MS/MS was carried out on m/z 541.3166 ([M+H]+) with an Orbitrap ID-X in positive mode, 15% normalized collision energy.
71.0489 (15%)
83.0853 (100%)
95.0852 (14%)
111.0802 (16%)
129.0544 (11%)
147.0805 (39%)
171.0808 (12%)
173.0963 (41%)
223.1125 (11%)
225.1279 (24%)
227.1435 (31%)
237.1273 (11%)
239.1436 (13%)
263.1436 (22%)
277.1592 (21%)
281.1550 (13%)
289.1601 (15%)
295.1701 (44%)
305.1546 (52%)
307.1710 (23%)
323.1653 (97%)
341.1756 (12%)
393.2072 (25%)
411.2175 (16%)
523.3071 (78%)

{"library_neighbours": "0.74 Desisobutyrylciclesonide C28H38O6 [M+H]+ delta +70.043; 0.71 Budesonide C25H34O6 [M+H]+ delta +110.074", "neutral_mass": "540.3087", "formula": "C32H44O7"}
